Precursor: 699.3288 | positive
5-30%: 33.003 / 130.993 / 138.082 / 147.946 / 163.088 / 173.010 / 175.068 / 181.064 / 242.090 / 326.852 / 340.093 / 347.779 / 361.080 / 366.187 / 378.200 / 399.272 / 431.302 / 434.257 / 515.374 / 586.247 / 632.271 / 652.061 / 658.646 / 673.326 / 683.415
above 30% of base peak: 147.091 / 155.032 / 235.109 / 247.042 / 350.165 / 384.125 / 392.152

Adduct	[2M+H]+
Formula	C18H21F2N3O2
Precursor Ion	C36H43F4N6O4+
Fragments	147.091 C9H11N2+
Smiles	COCC1CN(C(=O)c2cc(C)c(F)cc2F)CC1c1cnn(C)c1
Instrument	Bruker timsTOF Pro 2
Collision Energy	60 eV
Ccs	262.1
